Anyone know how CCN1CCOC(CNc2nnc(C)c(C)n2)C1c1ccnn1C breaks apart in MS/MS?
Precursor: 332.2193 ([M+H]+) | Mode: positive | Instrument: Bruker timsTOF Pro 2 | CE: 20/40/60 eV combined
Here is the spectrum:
(98.106 10.1); (127.054 10.3); (137.080 11.3); (152.156 10.7); (162.064 100.0); (187.049 10.1); (205.077 9.8); (271.122 11.6)
